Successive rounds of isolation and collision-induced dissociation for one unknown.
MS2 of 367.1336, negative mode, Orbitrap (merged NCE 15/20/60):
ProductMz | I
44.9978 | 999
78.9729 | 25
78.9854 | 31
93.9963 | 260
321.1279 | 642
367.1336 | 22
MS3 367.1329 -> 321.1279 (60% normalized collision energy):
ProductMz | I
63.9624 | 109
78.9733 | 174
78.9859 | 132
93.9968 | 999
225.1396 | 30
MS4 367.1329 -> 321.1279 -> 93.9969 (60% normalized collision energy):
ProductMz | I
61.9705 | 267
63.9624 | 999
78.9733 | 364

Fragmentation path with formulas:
C17H23N2O5S- -(CH2O2)-> C16H21N2O3S- -(C15H17NO)-> CH4NO2S-
adduct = [M+HCOO]-
formula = C16H22N2O3S
smiles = CS(=O)(=O)N1CCC(C(=O)NC2(c3ccccc3)CC2)CC1
